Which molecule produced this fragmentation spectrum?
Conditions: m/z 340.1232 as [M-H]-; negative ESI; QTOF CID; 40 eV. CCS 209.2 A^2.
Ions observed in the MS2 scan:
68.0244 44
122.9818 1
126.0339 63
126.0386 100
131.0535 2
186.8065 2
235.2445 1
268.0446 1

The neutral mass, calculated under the [M-H]- assumption, is 340.1232 + 1.0073 = 341.1305 Da.
Formula: C17H19N5OS, -1.6 ppm, RDBE 11 (one of 53 candidates at 10 ppm).
Annotated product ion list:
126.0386 C6H8NS-, loss of C11H10N4O
126.0339 C9H4N-, loss of C8H14N4OS
68.0244 C2H2N3-, loss of C15H16N2OS
Substructures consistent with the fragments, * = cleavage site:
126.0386 *c1cnc(CCC)s1
68.0244 *n1cncn1
Compound: CCCc1ncc(C(=O)NCc2ccccc2Cn2cncn2)s1; Formula: C17H19N5OS
